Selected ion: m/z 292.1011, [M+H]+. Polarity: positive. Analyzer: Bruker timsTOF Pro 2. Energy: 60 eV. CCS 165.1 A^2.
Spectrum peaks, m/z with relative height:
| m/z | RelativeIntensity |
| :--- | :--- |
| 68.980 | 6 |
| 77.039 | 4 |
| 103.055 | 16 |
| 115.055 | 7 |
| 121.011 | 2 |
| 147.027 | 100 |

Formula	C15H17NO3S
Smiles	COC1(C(=O)O)CCN(Cc2csc3ccccc23)C1
